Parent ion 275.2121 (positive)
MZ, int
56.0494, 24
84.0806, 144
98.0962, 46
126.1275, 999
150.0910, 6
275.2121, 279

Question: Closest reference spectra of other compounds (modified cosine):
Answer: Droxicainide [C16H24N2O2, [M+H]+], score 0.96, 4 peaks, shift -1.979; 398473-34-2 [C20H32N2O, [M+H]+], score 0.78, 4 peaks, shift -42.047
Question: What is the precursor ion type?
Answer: [M+H]+
Question: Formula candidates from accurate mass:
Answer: C17H26N2O (+1.1 ppm), C14H27FN2O2 (-3.0 ppm), C15H31O2P (-4.9 ppm)
Question: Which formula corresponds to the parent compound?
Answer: C17H26N2O
Question: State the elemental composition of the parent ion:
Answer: C17H27N2O+
Question: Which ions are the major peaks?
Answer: 126.1275 C8H16N+; 98.0962 C6H12N+; 84.0806 C5H10N+
Question: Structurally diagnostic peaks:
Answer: 84.0806 = tetrahydropyridinium (piperidine type)
Question: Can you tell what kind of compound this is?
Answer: Amino acids, peptides, and analogues
Question: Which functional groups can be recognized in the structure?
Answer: amide, tertiary amine, benzene ring, piperidine
Question: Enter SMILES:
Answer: CCCN1CCCCC1C(=O)Nc1c(C)cccc1C
Question: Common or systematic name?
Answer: Ropivacaine
Question: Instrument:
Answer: Orbitrap ID-X
Question: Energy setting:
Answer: NCE 20/30/60 merged
